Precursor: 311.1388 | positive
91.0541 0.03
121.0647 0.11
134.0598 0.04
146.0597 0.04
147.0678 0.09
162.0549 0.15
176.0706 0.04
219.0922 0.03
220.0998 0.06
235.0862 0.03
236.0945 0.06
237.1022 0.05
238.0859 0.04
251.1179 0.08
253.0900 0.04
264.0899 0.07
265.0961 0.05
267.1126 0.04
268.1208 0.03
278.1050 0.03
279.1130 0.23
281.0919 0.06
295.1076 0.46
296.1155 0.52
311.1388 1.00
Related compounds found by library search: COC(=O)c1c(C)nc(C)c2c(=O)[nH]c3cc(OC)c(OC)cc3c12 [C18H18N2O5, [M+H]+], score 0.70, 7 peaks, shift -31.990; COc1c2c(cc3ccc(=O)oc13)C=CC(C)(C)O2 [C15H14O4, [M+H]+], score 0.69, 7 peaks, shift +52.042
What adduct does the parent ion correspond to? [M+H]+
Formula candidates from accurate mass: C8H16F2N8O3 (+0.6 ppm), C18H18N2O3 (-0.7 ppm), C9H20FN6O3P (-1.1 ppm), C6H18F4N8S (+1.3 ppm); 21 CHNOPSFCl formulas within 5 ppm
MolecularFormula: C18H18N2O3
Report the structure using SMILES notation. COc1ccc(-c2n[nH]c(C)c2-c2ccccc2OC)c(O)c1
Instrument: Orbitrap ID-X
Collision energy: NCE 45%
